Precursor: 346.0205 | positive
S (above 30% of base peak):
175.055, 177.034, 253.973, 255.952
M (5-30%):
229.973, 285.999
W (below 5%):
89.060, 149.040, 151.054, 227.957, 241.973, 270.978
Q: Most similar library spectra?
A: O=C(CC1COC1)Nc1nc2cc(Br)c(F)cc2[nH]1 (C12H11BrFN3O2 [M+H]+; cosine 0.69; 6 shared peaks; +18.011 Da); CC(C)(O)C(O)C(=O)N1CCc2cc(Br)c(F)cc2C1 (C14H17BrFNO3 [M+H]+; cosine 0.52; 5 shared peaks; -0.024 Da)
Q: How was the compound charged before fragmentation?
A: [M+H]+
Q: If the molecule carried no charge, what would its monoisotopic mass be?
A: 345.0124
Q: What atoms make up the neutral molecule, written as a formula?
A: C12H13BrFN3O3
Q: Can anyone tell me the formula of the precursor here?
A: C12H14BrFN3O3+
Q: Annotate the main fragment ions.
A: 255.952 C8H4BrFN3O+, 253.973 C9H6BrFN3+, 229.973 C7H6BrFN3+
Q: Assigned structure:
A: COCC(OC)C(=O)Nc1nc2cc(Br)c(F)cc2[nH]1
Q: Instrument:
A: Bruker timsTOF Pro 2
Q: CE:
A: 40 eV
Q: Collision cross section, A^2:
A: 171.3
